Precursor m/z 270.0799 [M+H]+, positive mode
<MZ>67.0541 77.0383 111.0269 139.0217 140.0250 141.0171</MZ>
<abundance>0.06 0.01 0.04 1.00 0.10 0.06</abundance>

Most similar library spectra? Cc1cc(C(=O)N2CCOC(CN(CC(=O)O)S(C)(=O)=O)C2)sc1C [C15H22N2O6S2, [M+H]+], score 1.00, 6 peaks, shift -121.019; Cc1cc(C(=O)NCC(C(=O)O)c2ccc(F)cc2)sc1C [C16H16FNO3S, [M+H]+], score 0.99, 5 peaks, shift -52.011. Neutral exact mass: 269.0722. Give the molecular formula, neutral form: C12H15NO4S. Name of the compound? 4-(4,5-dimethylthiophene-2-carbonyl)morpholine-2-carboxylic acid. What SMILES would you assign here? Cc1cc(C(=O)N2CCOC(C(=O)O)C2)sc1C. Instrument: Bruker timsTOF Pro 2. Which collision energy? 40 eV. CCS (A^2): 156.8.
